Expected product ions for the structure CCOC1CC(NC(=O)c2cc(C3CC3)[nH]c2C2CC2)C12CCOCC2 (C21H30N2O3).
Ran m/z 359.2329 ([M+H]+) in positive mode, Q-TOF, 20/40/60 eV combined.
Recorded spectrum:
>30% | 146.097 [C10H12N+] 174.092 [C11H12NO+]
5-30% | 117.059 [C8H7N+] 130.066 [C9H8N+] 131.074 [C9H9N+]
<5% | 91.055 [C7H7+] 118.066 [C8H8N+] 128.063 [C10H8+] 129.070 [C10H9+] 144.082 [C10H10N+] 359.234 [C21H31N2O3+]
